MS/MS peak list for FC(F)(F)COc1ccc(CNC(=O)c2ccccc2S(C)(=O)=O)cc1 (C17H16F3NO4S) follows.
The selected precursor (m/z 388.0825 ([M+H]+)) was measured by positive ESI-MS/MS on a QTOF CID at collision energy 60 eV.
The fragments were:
78.046=11;78.049=5;81.032=3;106.041=8;107.049=22;109.062=3;183.012=12;189.053=100
